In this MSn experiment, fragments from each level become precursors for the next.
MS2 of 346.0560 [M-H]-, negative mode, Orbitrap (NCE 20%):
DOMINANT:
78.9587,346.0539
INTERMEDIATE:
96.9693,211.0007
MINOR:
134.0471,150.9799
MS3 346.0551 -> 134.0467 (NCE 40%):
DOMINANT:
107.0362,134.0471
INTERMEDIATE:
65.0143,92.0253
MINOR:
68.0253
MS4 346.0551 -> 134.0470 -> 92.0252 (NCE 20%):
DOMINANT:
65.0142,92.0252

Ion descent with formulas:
C10H13N5O7P- -(C5H9O7P)-> C5H4N5- -(CH2N2)-> C4H2N3-
1. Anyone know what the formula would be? C10H14N5O7P
2. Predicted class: Purine nucleotides / Purine ribonucleotides
3. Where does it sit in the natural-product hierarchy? Carbohydrates > Nucleosides
4. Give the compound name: 5'-adenylic acid
5. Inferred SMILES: Nc1ncnc2c1ncn2C1OC(COP(=O)(O)O)C(O)C1O
